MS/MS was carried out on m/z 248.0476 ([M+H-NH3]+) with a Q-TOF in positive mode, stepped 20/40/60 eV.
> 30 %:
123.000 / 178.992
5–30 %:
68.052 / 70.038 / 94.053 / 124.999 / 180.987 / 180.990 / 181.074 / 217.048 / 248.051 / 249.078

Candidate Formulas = C13H13ClN2O2 (+1.2 ppm), C8H14Cl2N6 (+4.4 ppm), C14H16OS2 (+9.9 ppm), C6H7F3N8O (-9.9 ppm); 34 CHNOPSFCl formulas within 10 ppm
Formula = C13H13ClN2O2
Rdbe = 8
Groups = amide, primary amine, benzene ring, pyrrolidine, furan, aryl chloride
Smiles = NC1CCN(C(=O)c2cc3cccc(Cl)c3o2)C1
